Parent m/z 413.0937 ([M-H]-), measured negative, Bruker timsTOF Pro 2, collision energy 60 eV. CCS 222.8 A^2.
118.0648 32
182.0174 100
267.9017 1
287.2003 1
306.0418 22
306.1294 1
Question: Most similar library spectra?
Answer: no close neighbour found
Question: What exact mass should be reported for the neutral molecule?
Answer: 414.1007
Question: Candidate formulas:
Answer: C19H16ClFN6O2 (+0.6 ppm), C23H18F3O2P (+3.2 ppm), C10H20F5N6O2PS (-4.0 ppm), C14H16F2N8O3S (-5.9 ppm); 243 CHNOPSFCl formulas within 10 ppm
Question: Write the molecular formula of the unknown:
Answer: C19H16ClFN6O2
Question: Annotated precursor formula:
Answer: C19H15ClFN6O2-
Question: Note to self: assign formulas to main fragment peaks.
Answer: 118.0648 C8H8N-
Question: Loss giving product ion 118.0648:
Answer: C11H7ClFN5O2
Question: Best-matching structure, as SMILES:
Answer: Cc1c(C(=O)Nc2ccc3c(c2)N(C(N)=O)CC3)nnn1-c1ccc(Cl)cc1F
